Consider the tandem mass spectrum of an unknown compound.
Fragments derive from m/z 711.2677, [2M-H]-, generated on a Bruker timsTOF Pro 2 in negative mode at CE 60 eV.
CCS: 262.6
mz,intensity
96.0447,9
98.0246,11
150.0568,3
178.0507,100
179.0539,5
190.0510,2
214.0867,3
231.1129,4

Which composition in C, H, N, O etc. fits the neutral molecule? C19H20N2O5. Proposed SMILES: CCc1ccccc1N1CC(C(=O)NCc2ccc(C(=O)O)o2)CC1=O.
